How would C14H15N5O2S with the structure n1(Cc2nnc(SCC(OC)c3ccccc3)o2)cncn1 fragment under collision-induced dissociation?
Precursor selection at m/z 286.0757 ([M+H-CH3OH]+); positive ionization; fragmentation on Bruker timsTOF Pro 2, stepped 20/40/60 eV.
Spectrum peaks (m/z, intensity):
mz	77.039	82.041	91.055	103.055	115.054	117.058	127.055	128.063	129.070	131.050	134.019	135.027	147.027	157.077	174.038	182.014	184.064	189.049	217.044	286.077
intensity	12.0	6.9	100.0	18.2	6.9	19.9	6.2	23.0	14.6	7.3	5.9	63.0	7.3	8.4	4.2	4.1	4.0	32.0	19.3	70.5
label	C6H5+	C3H4N3+	C7H7+	C8H7+	C9H7+	-	-	-	-	-	C8H6S+	C8H7S+	C9H7S+	-	-	C5H4N5OS+	C6H10N5S+	C10H9N2S+	C11H9N2OS+	C13H12N5OS+
CCS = 176.9
